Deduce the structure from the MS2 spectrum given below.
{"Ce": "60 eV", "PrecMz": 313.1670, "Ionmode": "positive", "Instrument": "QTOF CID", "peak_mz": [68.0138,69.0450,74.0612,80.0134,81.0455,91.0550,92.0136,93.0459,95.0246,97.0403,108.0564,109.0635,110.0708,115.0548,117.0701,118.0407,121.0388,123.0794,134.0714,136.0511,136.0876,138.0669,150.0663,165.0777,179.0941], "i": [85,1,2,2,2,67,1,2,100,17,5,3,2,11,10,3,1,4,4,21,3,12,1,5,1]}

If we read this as [M+H]+, the neutral should be 313.1670 - 1.0073 = 312.1597 Da.
Candidates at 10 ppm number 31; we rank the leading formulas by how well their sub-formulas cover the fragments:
C14H21FN4O3 -0.1 ppm, 100%
C15H25N2O3P -1.8 ppm, 100%
C17H20N4O2 +3.5 ppm, 100%
C14H24N4O2S -7.3 ppm, 100%
Tied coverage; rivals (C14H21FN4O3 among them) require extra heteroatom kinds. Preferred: C17H20N4O2, +3.5 ppm, RDBE 10.
Which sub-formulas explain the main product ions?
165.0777 C7H9N4O+, loss of C10H12O
138.0669 C6H8N3O+, loss of C11H13NO
136.0511 C6H6N3O+, loss of C11H15NO
134.0714 C7H8N3+, loss of C10H13NO2
117.0701 C9H9+, loss of C8H12N4O2
115.0548 C9H7+, loss of C8H14N4O2
108.0564 C5H6N3+, loss of C12H15NO2
91.0550 C7H7+, loss of C10H14N4O2; benzyl/tropylium
68.0138 C3H2NO+, loss of C14H19N3O
The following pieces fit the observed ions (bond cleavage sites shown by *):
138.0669 *C(=O)c1cnc(C)nc1N
136.0511 *C(=O)c1cnc(C)nc1N
117.0701 *CC(*)Cc1ccccc1
115.0548 *CC(*)Cc1ccccc1
The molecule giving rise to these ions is Cc1ncc(C(=O)N2CCOC(Cc3ccccc3)C2)c(N)n1 (C17H20N4O2).
